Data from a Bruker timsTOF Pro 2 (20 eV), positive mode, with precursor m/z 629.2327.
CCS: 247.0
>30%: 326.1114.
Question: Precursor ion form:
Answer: [2M+Na]+
Question: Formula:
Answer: C15H17N3O4
Question: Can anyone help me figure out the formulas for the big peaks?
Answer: 326.1114 C15H17N3NaO4+
